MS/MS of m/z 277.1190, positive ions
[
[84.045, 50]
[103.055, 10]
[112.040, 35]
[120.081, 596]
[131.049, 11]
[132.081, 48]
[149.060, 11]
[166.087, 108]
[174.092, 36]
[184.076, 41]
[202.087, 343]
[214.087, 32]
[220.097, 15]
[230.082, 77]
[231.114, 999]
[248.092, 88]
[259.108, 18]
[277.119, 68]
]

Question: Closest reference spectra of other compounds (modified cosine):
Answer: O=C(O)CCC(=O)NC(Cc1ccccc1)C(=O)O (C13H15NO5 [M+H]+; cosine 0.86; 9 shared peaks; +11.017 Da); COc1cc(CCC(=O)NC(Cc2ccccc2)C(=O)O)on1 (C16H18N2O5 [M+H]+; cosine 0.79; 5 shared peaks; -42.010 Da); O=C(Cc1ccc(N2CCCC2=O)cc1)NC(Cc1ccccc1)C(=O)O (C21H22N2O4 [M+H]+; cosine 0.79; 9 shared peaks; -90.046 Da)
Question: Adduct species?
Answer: [M+H]+
Question: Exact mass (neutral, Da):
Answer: 276.1110
Question: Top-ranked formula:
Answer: C14H16N2O4
Question: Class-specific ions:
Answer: 120.081 = phenylalanine immonium
Question: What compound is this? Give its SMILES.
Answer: C(c1ccccc1)C(NC(=O)C1CNC(=O)C1)C(=O)O
Question: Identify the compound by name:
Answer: (2R)-2-[(5-oxopyrrolidin-3-yl)formamido]-3-phenylpropanoic acid
Question: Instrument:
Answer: Bruker timsTOF Pro 2
Question: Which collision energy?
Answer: 20 eV
Question: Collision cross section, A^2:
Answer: 163.4
